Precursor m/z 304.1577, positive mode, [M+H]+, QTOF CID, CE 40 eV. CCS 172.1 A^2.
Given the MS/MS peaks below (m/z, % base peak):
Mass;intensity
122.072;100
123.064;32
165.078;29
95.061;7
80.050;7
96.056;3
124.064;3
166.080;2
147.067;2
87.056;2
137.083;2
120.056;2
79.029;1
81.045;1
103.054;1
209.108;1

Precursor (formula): C15H19FN5O+. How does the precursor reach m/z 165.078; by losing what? C8H10FN. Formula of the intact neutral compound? C15H18FN5O. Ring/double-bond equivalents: 9. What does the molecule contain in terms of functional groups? aniline nitrogen, urea, benzene ring, pyrimidine, aryl fluoride. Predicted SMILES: Cc1ccc(CNC(=O)NCCNc2ncccn2)cc1F. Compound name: 3-[(3-fluoro-4-methylphenyl)methyl]-1-{2-[(pyrimidin-2-yl)amino]ethyl}urea.
